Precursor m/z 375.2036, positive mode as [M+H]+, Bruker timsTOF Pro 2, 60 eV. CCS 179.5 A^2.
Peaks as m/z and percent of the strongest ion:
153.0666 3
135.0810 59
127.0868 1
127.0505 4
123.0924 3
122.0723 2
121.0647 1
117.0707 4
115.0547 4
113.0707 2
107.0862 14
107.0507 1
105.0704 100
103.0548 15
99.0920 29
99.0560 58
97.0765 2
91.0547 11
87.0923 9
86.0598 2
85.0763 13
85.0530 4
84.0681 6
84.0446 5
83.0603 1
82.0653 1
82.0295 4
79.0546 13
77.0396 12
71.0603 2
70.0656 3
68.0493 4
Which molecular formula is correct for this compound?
C19H26N4O4
Annotation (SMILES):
Cc1cc(C)cc(OCC(=O)N2CCN(C(=O)C3(NC(N)=O)CC3)CC2)c1
